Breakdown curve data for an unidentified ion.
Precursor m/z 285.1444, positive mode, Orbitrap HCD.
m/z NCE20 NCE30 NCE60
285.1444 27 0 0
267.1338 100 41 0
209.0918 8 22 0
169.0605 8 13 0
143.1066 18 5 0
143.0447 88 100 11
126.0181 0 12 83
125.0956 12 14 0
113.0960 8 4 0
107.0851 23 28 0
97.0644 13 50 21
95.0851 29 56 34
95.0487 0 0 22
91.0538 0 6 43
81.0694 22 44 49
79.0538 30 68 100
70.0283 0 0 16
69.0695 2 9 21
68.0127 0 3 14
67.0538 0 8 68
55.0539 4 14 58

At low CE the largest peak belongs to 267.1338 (C13H19N2O4+); by high CE, 79.0538 (C6H7+) is largest.
{"adduct": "[M+H]+", "fragments": "267.1338 C13H19N2O4+; 209.0918 C10H13N2O3+; 169.0605 C7H9N2O3+; 143.1066 C8H15O2+; 143.0447 C5H7N2O3+; 126.0181 C5H4NO3+; 125.0956 C8H13O+; 107.0851 C8H11+", "formula": "C13H20N2O5", "smiles": "COc1cc(C(=O)NC(CCO)C2CCOCC2)on1"}
